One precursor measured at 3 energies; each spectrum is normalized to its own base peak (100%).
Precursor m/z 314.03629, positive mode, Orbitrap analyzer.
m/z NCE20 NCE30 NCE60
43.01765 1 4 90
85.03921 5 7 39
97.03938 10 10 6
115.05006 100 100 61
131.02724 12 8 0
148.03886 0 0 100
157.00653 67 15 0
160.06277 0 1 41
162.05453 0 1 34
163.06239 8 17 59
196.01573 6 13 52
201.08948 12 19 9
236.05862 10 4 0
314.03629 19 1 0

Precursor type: [M+H]+. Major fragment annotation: 196.01573 C9H7ClNO2+; 162.05453 C9H8NO2+; 157.00653 C5H5N2O2S+; 148.03886 C8H6NO2+; 131.02724 C4H7N2OS+; 85.03921 C3H5N2O+; 43.01765 C2H3O+. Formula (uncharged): C12H12ClN3O3S. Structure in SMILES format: COc1ccc(NC(=O)CSc2nnc(C)o2)cc1Cl.
